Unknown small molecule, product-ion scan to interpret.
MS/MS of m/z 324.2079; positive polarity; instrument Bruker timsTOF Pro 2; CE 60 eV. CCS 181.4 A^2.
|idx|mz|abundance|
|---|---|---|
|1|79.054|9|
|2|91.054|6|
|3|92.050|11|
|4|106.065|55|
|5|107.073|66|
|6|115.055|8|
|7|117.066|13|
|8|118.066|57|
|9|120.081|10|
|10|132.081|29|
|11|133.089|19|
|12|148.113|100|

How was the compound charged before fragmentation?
[M+H]+
Neutral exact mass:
323.1998
Formula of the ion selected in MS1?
C20H26N3O+
Loss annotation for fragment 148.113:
C10H12N2O
Assigned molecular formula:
C20H25N3O
What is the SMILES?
Cc1cccnc1C(NC(=O)NC1Cc2ccccc2C1)C(C)C
Assigned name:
3-(2,3-dihydro-1H-inden-2-yl)-1-[2-methyl-1-(3-methylpyridin-2-yl)propyl]urea
